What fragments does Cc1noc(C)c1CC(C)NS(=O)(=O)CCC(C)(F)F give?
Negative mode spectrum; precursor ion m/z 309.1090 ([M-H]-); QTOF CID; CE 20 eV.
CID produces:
LARGE [above 30% of base peak]: 153.1041, 217.0663 [C8H13N2O3S-], 289.1046 [C12H18FN2O3S-], 309.1083 [C12H19F2N2O3S-]
MEDIUM [5-30%]: 110.0609 [C6H8NO-]
